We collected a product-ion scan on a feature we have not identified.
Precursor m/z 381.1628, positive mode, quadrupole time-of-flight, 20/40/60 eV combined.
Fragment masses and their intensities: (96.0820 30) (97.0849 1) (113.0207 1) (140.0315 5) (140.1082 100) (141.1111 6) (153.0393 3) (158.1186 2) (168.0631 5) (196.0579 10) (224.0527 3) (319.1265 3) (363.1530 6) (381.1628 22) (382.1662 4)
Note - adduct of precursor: [M+H]+
Composition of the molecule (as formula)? C19H22F2N2O4
Structure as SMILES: Fc1cc(F)cc(N2CCC(C(=O)N3CCCC(CCC(=O)O)C3)C2=O)c1
